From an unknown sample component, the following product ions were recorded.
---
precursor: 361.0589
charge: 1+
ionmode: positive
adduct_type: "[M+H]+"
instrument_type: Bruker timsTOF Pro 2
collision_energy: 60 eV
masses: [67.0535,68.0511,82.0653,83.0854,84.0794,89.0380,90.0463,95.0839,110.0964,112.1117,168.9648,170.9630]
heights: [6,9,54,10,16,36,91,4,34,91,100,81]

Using [M+H]+, the arithmetic 361.0589 - 1.0073 gives 360.0516 Da for M.
Allowing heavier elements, C14H21BrN2O2S fits at +2.5 ppm (RDBE 5).
Proposed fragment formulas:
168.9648 C7H6Br+, loss of C7H16N2O2S
112.1117 C7H14N+, loss of C7H8BrNO2S
90.0463 C7H6+, loss of C7H16BrN2O2S
89.0380 C7H5+, loss of C7H17BrN2O2S
82.0653 C5H8N+, loss of C9H14BrNO2S
Here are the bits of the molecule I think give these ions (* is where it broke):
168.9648 *c1cccc(Br)c1C
112.1117 *CCC1CCCNC1
90.0463 *c1cccc(*)c1C
89.0380 *c1cccc(*)c1C
The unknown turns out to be 3-bromo-2-methyl-N-[2-(piperidin-3-yl)ethyl]benzene-1-sulfonamide; its formula is C14H21BrN2O2S and its SMILES is Cc1c(Br)cccc1S(=O)(=O)NCCC1CCCNC1.
